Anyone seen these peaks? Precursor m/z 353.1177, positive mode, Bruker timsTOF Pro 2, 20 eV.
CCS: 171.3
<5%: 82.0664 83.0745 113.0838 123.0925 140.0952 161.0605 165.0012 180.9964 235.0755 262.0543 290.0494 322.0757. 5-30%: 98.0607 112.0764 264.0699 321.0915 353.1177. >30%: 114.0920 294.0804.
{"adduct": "[M+H]+", "neutral_mass": "352.1093", "precursor_ion": "C16H21N2O5S+", "neutral_losses": "CH4O (methanol) to 321.0915", "formula": "C16H20N2O5S", "smiles": "CNC(=O)C1(COC)CCCN1S(=O)(=O)c1cccc2ccoc12"}
